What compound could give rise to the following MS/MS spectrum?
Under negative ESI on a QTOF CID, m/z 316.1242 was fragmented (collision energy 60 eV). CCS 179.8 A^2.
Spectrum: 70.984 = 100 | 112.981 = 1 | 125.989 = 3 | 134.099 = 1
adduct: [M-H]-
formula: C15H19N5OS
smiles: CN(C)c1cccc(C2CCCN2C(=O)Nc2cnns2)c1
